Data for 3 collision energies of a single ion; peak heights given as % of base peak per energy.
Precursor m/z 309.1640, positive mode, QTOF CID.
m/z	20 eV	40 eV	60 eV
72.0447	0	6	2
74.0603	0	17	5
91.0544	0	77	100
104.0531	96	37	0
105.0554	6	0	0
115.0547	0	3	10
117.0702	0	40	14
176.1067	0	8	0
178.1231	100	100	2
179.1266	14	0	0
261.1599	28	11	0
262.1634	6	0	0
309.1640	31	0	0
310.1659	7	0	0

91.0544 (C7H7+) becomes the base peak at high energy, while 178.1231 (C11H16NO+) holds that role at low energy.
How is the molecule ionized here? [M+H]+. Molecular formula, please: C16H24N2O2S. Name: (2S)-2-amino-1-(2-benzylmorpholin-4-yl)-4-(methylsulfanyl)butan-1-one. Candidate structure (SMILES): CSCCC(N)C(=O)N1CCOC(Cc2ccccc2)C1.
